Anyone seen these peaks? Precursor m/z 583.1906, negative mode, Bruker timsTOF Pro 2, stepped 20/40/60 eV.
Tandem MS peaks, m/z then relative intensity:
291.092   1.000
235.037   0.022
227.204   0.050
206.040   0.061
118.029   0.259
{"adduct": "[2M-H]-", "precursor_ion": "C26H31N8O4S2-", "fragments": "291.092 C13H15N4O2S-, 206.040 C9H8N3OS-", "formula": "C13H16N4O2S", "rdbe": "8", "smiles": "c1(-c2nnc(N(C)CCC(=O)NC)s2)ccc(O)cc1", "name": "3-{[5-(4-hydroxyphenyl)-1,3,4-thiadiazol-2-yl](methyl)amino}-N-methylpropanamide"}
